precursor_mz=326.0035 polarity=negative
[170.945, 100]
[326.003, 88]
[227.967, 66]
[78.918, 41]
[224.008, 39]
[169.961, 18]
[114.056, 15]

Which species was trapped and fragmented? [M-H]-. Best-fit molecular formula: C13H14BrNO4. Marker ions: 78.918 = bromide. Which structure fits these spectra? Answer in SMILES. O=C(O)C1CCN(C(=O)COc2ccc(Br)cc2)C1. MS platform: Bruker timsTOF Pro 2. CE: 20/40/60 eV combined. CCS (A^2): 179.6.
